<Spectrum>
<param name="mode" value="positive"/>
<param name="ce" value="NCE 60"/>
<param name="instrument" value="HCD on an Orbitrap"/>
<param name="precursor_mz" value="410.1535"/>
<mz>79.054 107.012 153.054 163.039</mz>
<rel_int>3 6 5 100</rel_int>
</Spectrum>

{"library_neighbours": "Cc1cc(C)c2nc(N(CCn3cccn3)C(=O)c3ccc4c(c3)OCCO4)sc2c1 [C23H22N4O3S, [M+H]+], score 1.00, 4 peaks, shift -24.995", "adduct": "[M+H]+", "formula": "C22H23N3O3S", "fragments": "163.039 C9H7O3+, 107.012 C6H3O2+", "smiles": "n1c(N2CCN(C(=O)c3ccc4c(c3)OCCO4)CC2)sc2c(C)cc(C)cc12"}
